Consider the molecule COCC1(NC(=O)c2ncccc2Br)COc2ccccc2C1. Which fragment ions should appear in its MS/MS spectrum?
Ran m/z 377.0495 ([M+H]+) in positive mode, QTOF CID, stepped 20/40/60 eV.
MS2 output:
strong (>30%): 131.050 [C9H7O+] 133.065 [C9H9O+] 145.065 [C10H9O+] 155.945 [C5H3BrN+] 345.024 [C16H14BrN2O2+] 377.050 [C17H18BrN2O3+]
medium (5-30%): 105.070 [C8H9+] 183.940 [C6H3BrNO+]
